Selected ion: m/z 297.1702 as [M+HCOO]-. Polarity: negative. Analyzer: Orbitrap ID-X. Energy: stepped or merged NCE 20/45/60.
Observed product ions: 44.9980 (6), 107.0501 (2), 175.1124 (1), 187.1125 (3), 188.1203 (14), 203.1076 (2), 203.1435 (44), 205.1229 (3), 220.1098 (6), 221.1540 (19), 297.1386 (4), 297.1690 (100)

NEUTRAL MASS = 252.1725
PRECURSOR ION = C16H25O5-
FORMULA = C15H24O3
RDBE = 4
GROUPS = ketone; alcohol
NAME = 2alpha,11-dihydroxy-6-oxodrim-7-ene
SMILES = CC1=CC(=O)C2C(C)(C)CC(O)CC2(C)C1CO
